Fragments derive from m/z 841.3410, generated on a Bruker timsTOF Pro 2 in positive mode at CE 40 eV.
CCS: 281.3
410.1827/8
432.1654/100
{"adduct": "[2M+Na]+", "formula": "C21H23N5O4"}
